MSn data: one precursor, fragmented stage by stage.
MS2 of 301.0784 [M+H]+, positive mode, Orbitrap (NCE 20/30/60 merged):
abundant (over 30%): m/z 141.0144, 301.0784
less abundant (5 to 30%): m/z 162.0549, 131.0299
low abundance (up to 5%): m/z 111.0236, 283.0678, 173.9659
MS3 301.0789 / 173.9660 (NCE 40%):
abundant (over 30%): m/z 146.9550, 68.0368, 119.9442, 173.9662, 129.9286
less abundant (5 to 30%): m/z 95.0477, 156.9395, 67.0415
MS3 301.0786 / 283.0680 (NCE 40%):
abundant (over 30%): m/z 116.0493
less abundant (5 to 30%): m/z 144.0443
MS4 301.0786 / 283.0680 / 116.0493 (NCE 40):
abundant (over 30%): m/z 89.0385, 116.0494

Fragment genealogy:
C16H11F2N2O2+, minus H2O gives C16H9F2N2O+, minus C8H3F2NO gives C8H6N+
formula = C16H10F2N2O2
smiles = O=C(Nc1nc(-c2ccccc2)co1)c1ccc(F)cc1F
